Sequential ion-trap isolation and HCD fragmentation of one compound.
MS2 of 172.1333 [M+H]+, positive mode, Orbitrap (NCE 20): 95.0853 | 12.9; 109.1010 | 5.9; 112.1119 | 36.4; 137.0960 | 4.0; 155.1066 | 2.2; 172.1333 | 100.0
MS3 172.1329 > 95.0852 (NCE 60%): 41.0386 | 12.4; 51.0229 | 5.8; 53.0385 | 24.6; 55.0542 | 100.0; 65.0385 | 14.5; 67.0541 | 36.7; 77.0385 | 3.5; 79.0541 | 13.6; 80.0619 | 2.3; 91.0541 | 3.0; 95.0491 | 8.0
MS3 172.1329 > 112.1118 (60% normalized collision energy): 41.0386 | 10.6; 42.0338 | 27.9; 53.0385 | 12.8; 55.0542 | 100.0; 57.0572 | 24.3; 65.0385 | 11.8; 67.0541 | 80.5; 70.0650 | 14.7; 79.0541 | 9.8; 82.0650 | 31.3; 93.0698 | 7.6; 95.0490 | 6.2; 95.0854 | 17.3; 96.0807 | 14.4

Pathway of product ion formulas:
C9H18NO2+ -(C2H7NO2)-> C7H11+
C9H18NO2+ -(C2H4O2)-> C7H14N+
Question: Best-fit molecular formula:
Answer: C9H17NO2
Question: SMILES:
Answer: CC1(C)CCC(C)(CC(=O)O)N1
